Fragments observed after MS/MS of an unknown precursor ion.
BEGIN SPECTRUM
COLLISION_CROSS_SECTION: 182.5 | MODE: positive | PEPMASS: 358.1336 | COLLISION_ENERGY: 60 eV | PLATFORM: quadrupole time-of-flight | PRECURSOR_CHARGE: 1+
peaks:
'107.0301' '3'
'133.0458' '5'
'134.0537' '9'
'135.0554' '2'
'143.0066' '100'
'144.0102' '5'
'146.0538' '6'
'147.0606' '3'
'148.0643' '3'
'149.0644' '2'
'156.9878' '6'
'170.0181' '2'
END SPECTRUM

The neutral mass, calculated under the [M+H]+ assumption, is 358.1336 - 1.0073 = 357.1263 Da.
Q: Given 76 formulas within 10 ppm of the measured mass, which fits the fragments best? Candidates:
C14H20FN5O3S -2.1 ppm, 100%
C16H21ClFN3O3 +2.2 ppm, 100%
C15H21FN3O4P +2.7 ppm, 100%
C15H24N3O3PS -3.6 ppm, 98%
The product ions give C16H21ClFN3O3 and C14H20FN5O3S the same support; formula: C16H21ClFN3O3 (+2.2 ppm, RDBE 7).
Major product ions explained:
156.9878 C7H3ClFO+, loss of C9H19N3O2
143.0066 C7H5ClF+, loss of C9H17N3O3
133.0458 C9H6F+, loss of C7H16ClN3O3
Answer: C16H21ClFN3O3, c1c(C2OCCC2NC(C)C(=O)NC(=O)NCC)ccc(Cl)c1F
